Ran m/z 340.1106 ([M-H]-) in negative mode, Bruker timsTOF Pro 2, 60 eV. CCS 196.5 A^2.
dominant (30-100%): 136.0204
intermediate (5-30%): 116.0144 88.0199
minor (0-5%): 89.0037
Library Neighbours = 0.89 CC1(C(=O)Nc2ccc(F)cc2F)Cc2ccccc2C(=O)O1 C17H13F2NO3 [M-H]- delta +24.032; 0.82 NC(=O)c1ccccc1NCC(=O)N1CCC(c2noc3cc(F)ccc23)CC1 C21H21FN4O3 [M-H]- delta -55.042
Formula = C18H16FN3O3
Smiles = OC(=O)c1ccc(N2CCC(Oc3ccc(C#N)cc3F)CC2)nc1
